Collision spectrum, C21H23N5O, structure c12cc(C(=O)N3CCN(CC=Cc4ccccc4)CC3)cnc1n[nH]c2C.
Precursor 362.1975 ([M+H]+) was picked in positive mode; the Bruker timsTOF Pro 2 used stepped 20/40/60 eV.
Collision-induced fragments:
91.054:132[C7H7+] 115.055:271[C9H7+] 117.070:1000[C9H9+]
Collision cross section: 204.1
